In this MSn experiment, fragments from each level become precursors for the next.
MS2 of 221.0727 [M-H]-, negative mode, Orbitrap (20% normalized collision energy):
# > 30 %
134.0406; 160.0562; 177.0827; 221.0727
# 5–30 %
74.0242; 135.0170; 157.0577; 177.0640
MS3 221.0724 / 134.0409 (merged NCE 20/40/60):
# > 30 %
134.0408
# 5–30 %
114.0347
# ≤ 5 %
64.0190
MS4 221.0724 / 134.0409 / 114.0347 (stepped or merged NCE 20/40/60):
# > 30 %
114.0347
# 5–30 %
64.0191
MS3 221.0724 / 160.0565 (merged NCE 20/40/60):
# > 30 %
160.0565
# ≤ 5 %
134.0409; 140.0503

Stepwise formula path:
C11H10FN2O2-, minus C3H5NO2 gives C8H5FN-, minus FH gives C8H4N-
C11H10FN2O2-, minus CH3NO2 gives C10H7FN-
formula: C11H11FN2O2
name: 6-Fluoro-DL-tryptophan
smiles: NC(Cc1c[nH]c2cc(F)ccc12)C(=O)O
